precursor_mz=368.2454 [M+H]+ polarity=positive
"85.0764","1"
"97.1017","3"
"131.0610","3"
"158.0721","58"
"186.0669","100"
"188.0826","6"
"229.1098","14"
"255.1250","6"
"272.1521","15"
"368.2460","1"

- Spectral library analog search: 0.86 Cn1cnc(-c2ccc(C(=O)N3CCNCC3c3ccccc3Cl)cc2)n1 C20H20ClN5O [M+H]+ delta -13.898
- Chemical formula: C21H29N5O
- Functional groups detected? amide; tertiary amine; pyridine; piperazine; pyrazole
- What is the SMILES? CC1CCC(N2CCN(C(=O)c3cncc(-c4cnn(C)c4)c3)CC2)CC1
- Instrument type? Bruker timsTOF Pro 2
- CE: 40 eV
- Collision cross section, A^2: 205.4
